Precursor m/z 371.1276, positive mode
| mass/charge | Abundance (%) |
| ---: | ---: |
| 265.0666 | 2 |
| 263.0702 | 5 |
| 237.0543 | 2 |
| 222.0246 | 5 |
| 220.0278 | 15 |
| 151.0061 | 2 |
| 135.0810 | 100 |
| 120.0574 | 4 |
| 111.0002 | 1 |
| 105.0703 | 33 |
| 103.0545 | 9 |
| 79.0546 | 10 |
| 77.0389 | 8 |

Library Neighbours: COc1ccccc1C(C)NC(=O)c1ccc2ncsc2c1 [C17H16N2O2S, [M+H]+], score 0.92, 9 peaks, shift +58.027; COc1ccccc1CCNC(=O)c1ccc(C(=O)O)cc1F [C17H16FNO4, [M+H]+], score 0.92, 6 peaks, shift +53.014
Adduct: [M+H]+
Formula: C19H19ClN4O2
Precursor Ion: C19H20ClN4O2+
Fragments: 220.0278 C10H7ClN3O+; 135.0810 C9H11O+; 105.0703 C8H9+; 103.0545 C8H7+; 79.0546 C6H7+
Rdbe: 12
Smiles: COc1ccccc1C(C)NC(=O)c1nn(-c2cccc(Cl)c2)nc1C
Instrument: Bruker timsTOF Pro 2
Collision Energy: 20/40/60 eV combined
Ccs: 193.2
